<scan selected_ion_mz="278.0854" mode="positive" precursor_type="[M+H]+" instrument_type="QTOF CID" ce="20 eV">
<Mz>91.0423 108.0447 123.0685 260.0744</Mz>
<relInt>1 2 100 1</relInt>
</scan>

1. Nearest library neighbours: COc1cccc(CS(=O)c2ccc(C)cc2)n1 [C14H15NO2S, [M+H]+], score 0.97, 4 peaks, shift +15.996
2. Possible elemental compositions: C14H15NO3S (+3.1 ppm), C15H8FN5 (+6.3 ppm), C8H16N5O2PS (+6.8 ppm), C7H15F3N3O3P (-7.9 ppm); 29 CHNOPSFCl formulas within 10 ppm
3. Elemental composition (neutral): C14H15NO3S
4. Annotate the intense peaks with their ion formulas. 123.0685 C7H9NO+
5. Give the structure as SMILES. COc1cccc(S(=O)Cc2cccc(OC)n2)c1
6. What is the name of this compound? 2-methoxy-6-[(3-methoxybenzenesulfinyl)methyl]pyridine
